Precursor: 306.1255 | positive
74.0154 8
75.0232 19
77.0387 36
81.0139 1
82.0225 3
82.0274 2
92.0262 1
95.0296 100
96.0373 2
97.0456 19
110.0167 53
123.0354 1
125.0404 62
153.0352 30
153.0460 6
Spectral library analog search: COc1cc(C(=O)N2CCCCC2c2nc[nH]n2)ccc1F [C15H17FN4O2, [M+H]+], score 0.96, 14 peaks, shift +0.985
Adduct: [M+H]+
Computed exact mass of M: 305.1176
What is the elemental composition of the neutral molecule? C15H16FN3O3
Exercise: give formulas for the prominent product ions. 125.0404 C7H6FO+, 95.0296 C6H4F+, 77.0387 C6H5+
Marker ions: 77.0387 = phenyl
Which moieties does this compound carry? amide, methoxy, benzene ring, pyrrolidine, aryl fluoride
Assigned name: 5-[1-(4-fluoro-3-methoxybenzoyl)pyrrolidin-3-yl]-3-methyl-1,2,4-oxadiazole
Structural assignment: C1C(c2nc(C)no2)CCN1C(=O)c1ccc(F)c(OC)c1
MS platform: Bruker timsTOF Pro 2
Which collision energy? 60 eV
CCS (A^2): 169.2
